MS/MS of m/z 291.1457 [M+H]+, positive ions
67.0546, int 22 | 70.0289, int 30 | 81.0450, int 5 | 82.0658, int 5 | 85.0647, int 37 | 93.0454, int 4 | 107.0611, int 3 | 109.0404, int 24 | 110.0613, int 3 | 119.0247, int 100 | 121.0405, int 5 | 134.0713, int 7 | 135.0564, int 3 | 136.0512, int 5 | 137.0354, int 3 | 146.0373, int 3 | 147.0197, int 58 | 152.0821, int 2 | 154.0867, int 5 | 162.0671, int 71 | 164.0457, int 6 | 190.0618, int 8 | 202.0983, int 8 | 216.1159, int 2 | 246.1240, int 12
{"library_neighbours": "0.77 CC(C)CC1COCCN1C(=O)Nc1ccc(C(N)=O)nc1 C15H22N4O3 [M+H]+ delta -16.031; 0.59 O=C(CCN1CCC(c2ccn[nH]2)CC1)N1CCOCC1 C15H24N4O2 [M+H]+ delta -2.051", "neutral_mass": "290.1379", "candidate_formulas": "C14H18N4O3 (+1.8 ppm), C12H20F2N4S (+2.6 ppm), C10H22F3N2O2P (+4.6 ppm), C8H20F2N4O5 (-6.0 ppm); 18 CHNOPSFCl formulas within 10 ppm", "formula": "C14H18N4O3", "fragments": "162.0671 C8H8N3O+, 147.0197 C7H3N2O2+, 119.0247 C6H3N2O+, 85.0647 C5H9O+, 70.0289 C3H4NO+", "name": "N-(6-carbamoylpyridin-3-yl)-5-oxa-8-azaspiro[2.6]nonane-8-carboxamide", "smiles": "NC(=O)c1ccc(NC(=O)N2CCOCC3(CC3)C2)cn1", "instrument": "Bruker timsTOF Pro 2", "collision_energy": "40 eV", "ccs": "171.7"}
